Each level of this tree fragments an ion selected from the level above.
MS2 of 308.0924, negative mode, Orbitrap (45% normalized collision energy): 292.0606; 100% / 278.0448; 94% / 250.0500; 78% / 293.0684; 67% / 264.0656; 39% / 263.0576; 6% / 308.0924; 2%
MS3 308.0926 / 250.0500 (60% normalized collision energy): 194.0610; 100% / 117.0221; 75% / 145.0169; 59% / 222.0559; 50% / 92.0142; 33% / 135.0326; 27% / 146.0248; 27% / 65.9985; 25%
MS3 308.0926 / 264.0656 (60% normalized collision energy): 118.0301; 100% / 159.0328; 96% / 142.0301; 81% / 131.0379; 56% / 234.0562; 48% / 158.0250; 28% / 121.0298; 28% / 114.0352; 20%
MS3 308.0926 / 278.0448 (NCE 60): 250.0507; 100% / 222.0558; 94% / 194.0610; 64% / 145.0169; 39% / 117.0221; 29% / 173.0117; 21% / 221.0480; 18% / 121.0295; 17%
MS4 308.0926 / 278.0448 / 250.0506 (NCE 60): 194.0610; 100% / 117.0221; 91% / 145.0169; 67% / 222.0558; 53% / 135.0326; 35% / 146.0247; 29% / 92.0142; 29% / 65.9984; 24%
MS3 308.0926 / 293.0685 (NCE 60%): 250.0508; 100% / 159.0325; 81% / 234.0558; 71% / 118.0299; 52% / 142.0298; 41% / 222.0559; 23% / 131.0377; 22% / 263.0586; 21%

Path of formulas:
C18H14NO4-, minus C3H6O gives C15H8NO3-
C18H14NO4-, minus C2H4O gives C16H10NO3-
C18H14NO4-, minus C2H6 gives C16H8NO4-, minus CO gives C15H8NO3-
C18H14NO4-, minus CH3 gives C17H11NO4-
- How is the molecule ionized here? [M-H]-
- Top-ranked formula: C18H15NO4
- SMILES: COc1cc2[nH]cc(C(=O)c3ccccc3)c(=O)c2cc1OC
